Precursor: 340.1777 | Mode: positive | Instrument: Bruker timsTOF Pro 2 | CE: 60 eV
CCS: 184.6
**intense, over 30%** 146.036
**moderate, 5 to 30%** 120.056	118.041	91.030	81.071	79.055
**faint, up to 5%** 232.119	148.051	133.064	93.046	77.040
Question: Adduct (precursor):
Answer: [M+H]+
Question: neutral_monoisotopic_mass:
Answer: 339.1695
Question: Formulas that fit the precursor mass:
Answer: C13H24F3N5S (-0.1 ppm), C18H21N5O2 (+2.6 ppm), C10H25N7O4S (+4.6 ppm); 33 CHNOPSFCl formulas within 10 ppm
Question: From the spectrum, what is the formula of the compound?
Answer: C18H21N5O2
Question: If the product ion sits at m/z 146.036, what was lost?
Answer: C11H18N2O
Question: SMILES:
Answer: O=C(c1cnc2cccnn12)N1CCN(C(=O)C2CC23CCC3)CC1
